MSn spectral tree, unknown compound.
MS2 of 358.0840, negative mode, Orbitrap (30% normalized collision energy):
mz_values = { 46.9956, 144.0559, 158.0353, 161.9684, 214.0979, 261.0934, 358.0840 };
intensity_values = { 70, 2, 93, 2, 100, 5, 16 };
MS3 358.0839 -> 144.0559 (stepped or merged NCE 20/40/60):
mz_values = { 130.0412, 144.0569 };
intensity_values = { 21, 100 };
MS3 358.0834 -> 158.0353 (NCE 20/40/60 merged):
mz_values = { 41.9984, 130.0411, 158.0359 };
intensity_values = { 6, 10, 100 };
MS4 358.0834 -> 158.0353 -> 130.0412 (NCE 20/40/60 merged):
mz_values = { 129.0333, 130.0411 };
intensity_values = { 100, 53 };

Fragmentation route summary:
C15H15F3N3O2S- -(C7H9F3O2S)-> C8H6N3-
C15H15F3N3O2S- -(C7H11F3OS)-> C8H4N3O- -(CO)-> C7H4N3-
Adduct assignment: [M-H]-. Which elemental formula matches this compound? C15H16F3N3O2S. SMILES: c1cc(NC(=O)C(C)(C)CSC)ccc1-c1noc(C(F)(F)F)n1.
